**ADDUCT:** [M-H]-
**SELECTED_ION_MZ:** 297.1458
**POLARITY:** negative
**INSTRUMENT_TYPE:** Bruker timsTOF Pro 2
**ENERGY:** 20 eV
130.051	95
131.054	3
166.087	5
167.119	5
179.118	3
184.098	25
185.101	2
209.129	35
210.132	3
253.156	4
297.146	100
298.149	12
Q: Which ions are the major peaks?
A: 209.129 C11H17N2O2-; 184.098 C9H14NO3-; 167.119 C9H15N2O-; 166.087 C9H12NO2-; 130.051 C5H8NO3-
Q: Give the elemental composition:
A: C14H22N2O5
Q: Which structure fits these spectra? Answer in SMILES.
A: CC(=O)NC(C(=O)N1CCOC(C(=O)O)C1)C1CCCC1
